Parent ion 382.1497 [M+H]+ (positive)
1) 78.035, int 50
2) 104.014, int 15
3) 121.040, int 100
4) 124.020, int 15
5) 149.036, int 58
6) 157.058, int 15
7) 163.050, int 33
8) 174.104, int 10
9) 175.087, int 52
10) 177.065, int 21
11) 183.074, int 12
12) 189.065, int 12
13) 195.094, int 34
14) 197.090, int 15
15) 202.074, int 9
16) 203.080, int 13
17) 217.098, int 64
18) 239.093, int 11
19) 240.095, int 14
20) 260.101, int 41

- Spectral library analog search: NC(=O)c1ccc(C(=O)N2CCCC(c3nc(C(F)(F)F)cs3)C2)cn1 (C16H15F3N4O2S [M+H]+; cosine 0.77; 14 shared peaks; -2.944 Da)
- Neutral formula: C17H18F3N5O2
- Which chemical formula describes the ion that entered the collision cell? C17H19F3N5O2+
- What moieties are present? amide, pyridine, piperidine, imidazole, trifluoromethyl
- Molecular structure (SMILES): Cn1cc(C(F)(F)F)nc1C1CCCN(C(=O)c2ccc(C(N)=O)nc2)C1
- Instrument: Bruker timsTOF Pro 2
- Energy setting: 60 eV
- CCS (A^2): 187.2
